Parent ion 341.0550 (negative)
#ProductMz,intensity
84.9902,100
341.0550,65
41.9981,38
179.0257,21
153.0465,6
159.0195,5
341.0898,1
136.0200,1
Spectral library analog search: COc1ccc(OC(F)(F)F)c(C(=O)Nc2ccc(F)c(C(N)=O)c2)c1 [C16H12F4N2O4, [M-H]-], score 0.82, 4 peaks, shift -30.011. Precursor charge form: [M-H]-. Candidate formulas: C20H13ClF2O (-0.1 ppm), C19H13F2O2P (+0.4 ppm), C15H10F4N2O3 (-1.4 ppm), C17H20Cl2OS (+3.2 ppm); 62 CHNOPSFCl formulas within 5 ppm. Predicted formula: C15H10F4N2O3. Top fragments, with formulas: 179.0257 C8H4FN2O2-; 159.0195 C8H3N2O2-; 153.0465 C7H6FN2O-; 84.9902 CF3O-; 41.9981 CNO-. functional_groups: amide, benzene ring, trifluoromethyl, aryl fluoride. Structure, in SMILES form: NC(=O)c1cc(NC(=O)c2ccccc2OC(F)(F)F)ccc1F. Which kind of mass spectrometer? Orbitrap ID-X. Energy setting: NCE 20/30/60 merged.
